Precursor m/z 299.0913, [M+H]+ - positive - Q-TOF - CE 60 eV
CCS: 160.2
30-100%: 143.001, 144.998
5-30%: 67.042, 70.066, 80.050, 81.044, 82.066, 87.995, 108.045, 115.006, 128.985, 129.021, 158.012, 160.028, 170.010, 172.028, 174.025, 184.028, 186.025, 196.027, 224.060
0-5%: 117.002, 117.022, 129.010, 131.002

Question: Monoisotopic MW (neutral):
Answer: 298.0833
Question: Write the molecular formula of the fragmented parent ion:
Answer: C12H16ClN4O3+
Question: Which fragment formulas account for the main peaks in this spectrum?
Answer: 184.028 C7H7ClN3O+, 172.028 C6H7ClN3O+, 143.001 C5H4ClN2O+
Question: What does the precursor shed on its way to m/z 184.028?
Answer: C5H9NO2
Question: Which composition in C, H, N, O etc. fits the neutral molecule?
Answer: C12H15ClN4O3
Question: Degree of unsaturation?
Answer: 7
Question: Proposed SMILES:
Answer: C1CC2OCC(=O)NC2CN1c1nc(OC)ncc1Cl
Question: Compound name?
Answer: 6-(5-chloro-2-methoxypyrimidin-4-yl)-octahydro-2H-pyrido[4,3-b][1,4]oxazin-3-one
